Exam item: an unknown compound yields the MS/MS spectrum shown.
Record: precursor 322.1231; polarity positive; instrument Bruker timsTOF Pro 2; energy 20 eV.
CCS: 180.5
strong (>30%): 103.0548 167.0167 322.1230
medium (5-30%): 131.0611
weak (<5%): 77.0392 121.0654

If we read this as [M+H]+, the neutral should be 322.1231 - 1.0073 = 321.1158 Da.
Accurate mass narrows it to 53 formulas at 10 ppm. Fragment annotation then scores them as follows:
C12H20FN3O4S -0.1 ppm, 100%
C13H13F2N7O +2.7 ppm, 100%
C15H19N3O3S +3.5 ppm, 100%
C13H16FN7S -4.3 ppm, 100%
C16H12FN7 +6.2 ppm, 100%
C15H19N3O3S and C16H12FN7 explain the fragments about equally well. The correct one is C15H19N3O3S (+3.5 ppm, RDBE 8).
Assign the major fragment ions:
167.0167 C8H7O2S+, loss of C7H13N3O
103.0548 C8H7+, loss of C7H13N3O3S
Fragment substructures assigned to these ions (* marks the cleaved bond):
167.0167 *S(=O)(=O)c1ccc(C=C)cc1
103.0548 *c1ccc(C=C)cc1
Record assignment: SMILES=C=Cc1ccc(S(=O)(=O)Nc2nnc(CCC(C)C)o2)cc1; formula=C15H19N3O3S
